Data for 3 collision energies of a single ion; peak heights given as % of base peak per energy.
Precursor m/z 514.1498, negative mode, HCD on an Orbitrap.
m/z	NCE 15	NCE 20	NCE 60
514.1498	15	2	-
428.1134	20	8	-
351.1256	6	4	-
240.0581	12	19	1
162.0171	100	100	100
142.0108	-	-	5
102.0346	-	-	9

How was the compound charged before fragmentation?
[M-H]-
What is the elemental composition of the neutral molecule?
C27H25ClF3N3O2
Structure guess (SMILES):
CC(NC(=O)C(C)(C)Oc1ccc(C(F)(F)F)cn1)C(Cc1ccc(Cl)cc1)c1cccc(C#N)c1
